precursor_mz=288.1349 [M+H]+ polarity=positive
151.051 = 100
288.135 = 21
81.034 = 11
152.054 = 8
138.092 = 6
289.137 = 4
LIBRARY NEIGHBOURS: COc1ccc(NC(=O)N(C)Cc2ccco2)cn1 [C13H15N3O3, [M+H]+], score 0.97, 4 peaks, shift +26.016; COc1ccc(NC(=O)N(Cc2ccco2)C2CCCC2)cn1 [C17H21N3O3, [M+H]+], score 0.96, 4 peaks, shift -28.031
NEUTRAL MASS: 287.1270
FORMULA: C15H17N3O3
PRECURSOR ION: C15H18N3O3+
SMILES: COc1ccc(NC(=O)N(Cc2ccco2)C2CC2)cn1
INSTRUMENT: Bruker timsTOF Pro 2
COLLISION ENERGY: 20 eV
CCS: 168.7
